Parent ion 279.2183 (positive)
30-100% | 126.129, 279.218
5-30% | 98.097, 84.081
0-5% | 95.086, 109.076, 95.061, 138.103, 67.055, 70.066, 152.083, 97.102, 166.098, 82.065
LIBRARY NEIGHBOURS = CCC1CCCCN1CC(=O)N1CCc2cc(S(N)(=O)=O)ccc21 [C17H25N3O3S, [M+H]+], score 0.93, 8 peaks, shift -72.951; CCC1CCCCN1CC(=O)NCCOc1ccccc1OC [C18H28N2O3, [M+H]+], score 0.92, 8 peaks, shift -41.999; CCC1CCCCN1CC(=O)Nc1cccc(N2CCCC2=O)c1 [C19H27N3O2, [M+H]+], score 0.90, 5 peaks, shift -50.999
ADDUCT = [M+H]+
FORMULA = C15H26N4O
PRECURSOR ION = C15H27N4O+
FRAGMENTS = 126.129 C8H16N+, 98.097 C6H12N+, 95.086 C7H11+, 84.081 C5H10N+
DIAGNOSTIC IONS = 84.081 = tetrahydropyridinium (piperidine type)
SMILES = C1CCCC(CC)N1CC(=O)Nc1c(C)nn(C)c1C
INSTRUMENT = Bruker timsTOF Pro 2
COLLISION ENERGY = 20/40/60 eV combined
CCS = 168.2
